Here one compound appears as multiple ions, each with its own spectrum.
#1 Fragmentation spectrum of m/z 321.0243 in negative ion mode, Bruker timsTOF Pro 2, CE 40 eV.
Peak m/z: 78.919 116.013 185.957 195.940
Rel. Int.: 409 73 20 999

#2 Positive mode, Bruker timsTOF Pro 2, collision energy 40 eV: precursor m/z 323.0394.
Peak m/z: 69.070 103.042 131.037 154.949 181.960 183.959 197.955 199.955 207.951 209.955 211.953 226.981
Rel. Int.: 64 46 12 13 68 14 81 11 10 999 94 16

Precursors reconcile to 322.0316 from 321.0243 as [M-H]-, 322.0321 from 323.0394 as [M+H]+.
Elemental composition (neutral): C14H15BrN2O2. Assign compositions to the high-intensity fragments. from the [M+H]+ precursor, 209.955 C8H5BrNO+, 197.955 C7H5BrNO+, 181.960 C7H5BrN+, 103.042 C7H5N+, 69.070 C5H9+. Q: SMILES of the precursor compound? CC(C(=O)NCc1nc2cc(Br)ccc2o1)C1CC1.
